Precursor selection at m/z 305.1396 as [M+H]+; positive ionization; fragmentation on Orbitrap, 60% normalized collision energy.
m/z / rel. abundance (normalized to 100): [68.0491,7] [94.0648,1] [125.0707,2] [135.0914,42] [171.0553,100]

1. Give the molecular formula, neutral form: C18H16N4O
2. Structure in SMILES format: Cc1cc(C(=O)Nc2cccc3ncccc23)nc(C2CC2)n1
